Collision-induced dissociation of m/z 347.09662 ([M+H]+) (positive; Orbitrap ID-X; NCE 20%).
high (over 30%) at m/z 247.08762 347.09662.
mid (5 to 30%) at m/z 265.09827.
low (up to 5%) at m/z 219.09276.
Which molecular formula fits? C16H15FN4O2S. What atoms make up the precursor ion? C16H16FN4O2S+. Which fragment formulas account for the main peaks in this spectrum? 247.08762 C13H12FN2O2+. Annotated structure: CCCOc1cn(-c2ccc(F)cc2)nc1C(=O)Nc1nccs1.
